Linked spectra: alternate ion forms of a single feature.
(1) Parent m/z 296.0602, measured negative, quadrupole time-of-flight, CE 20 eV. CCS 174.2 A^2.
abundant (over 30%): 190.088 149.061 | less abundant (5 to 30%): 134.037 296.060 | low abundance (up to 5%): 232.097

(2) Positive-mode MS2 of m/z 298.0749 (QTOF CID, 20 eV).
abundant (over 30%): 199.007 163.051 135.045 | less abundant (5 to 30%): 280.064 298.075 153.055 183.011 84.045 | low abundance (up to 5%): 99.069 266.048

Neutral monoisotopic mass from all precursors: 297.0675 from 296.0602 as [M-H]-; 297.0676 from 298.0749 as [M+H]+.
FORMULA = C13H15NO5S
FRAGMENTS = from the [M+H]+ precursor, 280.064 C13H14NO4S+; 199.007 C8H7O4S+; 183.011 C8H7O3S+; 135.045 C8H7O2+; 84.045 C4H6NO+
SMILES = COC(=O)c1ccc(S(=O)(=O)CC(=O)NC2CC2)cc1
NAME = methyl 4-[(cyclopropylcarbamoyl)methanesulfonyl]benzoate
